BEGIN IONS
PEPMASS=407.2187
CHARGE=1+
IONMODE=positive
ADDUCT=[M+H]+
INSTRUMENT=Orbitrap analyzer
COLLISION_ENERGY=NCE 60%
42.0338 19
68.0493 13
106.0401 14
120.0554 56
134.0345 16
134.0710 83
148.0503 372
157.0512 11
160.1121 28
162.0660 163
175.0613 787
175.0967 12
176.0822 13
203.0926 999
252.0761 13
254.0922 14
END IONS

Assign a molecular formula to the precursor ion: C22H27N6O2+
The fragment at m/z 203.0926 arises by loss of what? C12H16N2O
Assigned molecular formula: C22H26N6O2
Annotation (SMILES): CCn1cc(-c2nn(C)cc2C(=O)NC2CCCN(c3ccc(C)cc3)C2=O)cn1
